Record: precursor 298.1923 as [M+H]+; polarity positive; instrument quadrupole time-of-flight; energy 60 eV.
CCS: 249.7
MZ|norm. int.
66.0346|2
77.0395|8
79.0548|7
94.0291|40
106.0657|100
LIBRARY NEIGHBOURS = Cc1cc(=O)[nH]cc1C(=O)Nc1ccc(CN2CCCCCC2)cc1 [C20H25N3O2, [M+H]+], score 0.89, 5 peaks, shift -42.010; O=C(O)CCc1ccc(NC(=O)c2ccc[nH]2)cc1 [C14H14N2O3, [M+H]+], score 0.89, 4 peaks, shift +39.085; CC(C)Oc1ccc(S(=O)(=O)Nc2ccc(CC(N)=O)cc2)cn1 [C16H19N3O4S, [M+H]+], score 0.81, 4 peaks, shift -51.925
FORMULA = C18H23N3O
FRAGMENTS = 106.0657 C7H8N+, 94.0291 C5H4NO+, 77.0395 C6H5+
GROUPS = amide; tertiary amine; benzene ring; piperidine
SMILES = CC1CCCCN1Cc1ccc(NC(=O)c2cc[nH]c2)cc1
